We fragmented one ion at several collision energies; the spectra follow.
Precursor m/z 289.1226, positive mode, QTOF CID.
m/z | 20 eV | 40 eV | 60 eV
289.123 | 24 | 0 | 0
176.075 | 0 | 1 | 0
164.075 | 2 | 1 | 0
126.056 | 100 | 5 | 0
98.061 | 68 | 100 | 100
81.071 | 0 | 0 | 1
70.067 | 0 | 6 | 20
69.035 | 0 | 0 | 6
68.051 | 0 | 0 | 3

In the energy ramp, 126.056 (C6H8NO2+) starts as the base peak and 98.061 (C5H8NO+) ends as it.
What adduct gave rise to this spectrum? [M+H]+. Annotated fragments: 126.056 C6H8NO2+; 98.061 C5H8NO+; 70.067 C4H8N+. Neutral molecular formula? C12H20N2O4S. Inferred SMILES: S1(=O)(=O)CCCCC1CNC(=O)CN1CCCC1=O. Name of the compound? N-[(1,1-dioxo-1lambda6-thian-2-yl)methyl]-2-(2-oxopyrrolidin-1-yl)acetamide.
